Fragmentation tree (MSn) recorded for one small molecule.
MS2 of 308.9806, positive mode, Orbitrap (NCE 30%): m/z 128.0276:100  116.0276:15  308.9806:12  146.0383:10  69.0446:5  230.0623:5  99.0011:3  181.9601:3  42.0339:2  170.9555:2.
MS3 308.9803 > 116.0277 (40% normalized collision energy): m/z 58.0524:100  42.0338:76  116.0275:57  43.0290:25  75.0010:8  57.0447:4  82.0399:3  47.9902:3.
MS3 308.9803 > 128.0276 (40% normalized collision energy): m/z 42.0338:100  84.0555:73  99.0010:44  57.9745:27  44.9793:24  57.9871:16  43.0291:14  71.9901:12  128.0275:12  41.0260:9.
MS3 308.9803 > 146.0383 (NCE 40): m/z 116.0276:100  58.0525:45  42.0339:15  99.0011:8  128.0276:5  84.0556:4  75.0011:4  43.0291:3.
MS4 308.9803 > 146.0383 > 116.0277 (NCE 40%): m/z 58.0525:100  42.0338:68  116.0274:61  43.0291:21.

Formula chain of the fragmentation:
C11H10BrN4S+ -(C8H4BrN)-> C3H6N3S+
C11H10BrN4S+ -(C7H4BrN)-> C4H6N3S+
Question: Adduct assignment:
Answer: [M+H]+
Question: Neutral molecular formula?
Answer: C11H9BrN4S
Question: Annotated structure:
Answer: n1nc2n(c1C)N=C(c1ccc(Br)cc1)CS2
Question: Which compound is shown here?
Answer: 6-(4-bromophenyl)-3-methyl-7H-[1,2,4]triazolo[3,4-b][1,3,4]thiadiazine
